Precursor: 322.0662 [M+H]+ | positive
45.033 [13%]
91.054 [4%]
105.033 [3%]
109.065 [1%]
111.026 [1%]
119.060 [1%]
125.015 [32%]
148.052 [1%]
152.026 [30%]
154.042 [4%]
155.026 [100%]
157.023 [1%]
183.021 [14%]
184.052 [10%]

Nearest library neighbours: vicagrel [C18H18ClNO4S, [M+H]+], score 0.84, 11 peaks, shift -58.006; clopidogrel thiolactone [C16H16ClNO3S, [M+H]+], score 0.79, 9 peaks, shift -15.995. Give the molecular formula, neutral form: C16H16ClNO2S. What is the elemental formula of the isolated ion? C16H17ClNO2S+. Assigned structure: COC(=O)C(c1ccccc1Cl)N1CCc2ccsc2C1. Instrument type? Orbitrap ID-X. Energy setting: 60% (normalized).
